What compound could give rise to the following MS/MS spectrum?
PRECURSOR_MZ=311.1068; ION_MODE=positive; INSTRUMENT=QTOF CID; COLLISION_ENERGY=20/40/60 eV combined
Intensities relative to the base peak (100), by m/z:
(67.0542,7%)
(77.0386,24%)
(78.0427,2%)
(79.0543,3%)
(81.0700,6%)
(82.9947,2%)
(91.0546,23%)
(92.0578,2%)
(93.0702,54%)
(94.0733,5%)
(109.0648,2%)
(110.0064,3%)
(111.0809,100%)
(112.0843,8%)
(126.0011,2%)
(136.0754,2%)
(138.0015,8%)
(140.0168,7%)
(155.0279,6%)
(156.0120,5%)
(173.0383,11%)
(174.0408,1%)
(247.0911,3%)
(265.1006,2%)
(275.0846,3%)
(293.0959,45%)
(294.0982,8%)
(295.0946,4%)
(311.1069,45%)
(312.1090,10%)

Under [M+H]+, neutral M equals 311.1068 - 1.0073 = 310.0995 Da.
Within 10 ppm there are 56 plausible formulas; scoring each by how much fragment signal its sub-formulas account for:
C12H12F2N6O2 +1.8 ppm, 80%
C14H18N2O4S +2.6 ppm, 87%
C9H19ClN6O2S +5.3 ppm, 85%
C8H19N6O3PS +5.9 ppm, 88%
Tie-break: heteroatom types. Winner C14H18N2O4S (+2.6 ppm, RDBE 7); runner-up C8H19N6O3PS needs more element kinds.
Fragment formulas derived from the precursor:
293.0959 C14H17N2O3S+, loss of water (H2O)
155.0279 C6H7N2OS+, loss of C8H12O3
140.0168 C6H6NOS+, loss of C8H13NO3
138.0015 C6H4NOS+, loss of C8H15NO3
111.0809 C7H11O+, loss of C7H8N2O3S
93.0702 C7H9+, loss of C7H10N2O4S
91.0546 C7H7+, loss of C7H12N2O4S
77.0386 C6H5+, loss of C8H14N2O4S
67.0542 C5H7+, loss of C9H12N2O4S
Rough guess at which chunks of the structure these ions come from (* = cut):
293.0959 *C(=O)c1nc(CNC(=O)C2OCC3CCCC32)sc1C
140.0168 *Cc1nc(C(*)=O)c(C)s1
138.0015 *Cc1nc(C(*)=O)c(C)s1
111.0809 *C1OCC2CCCC21
We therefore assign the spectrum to O=C(O)c1nc(CNC(=O)C2OCC3CCCC32)sc1C, a compound of formula C14H18N2O4S.
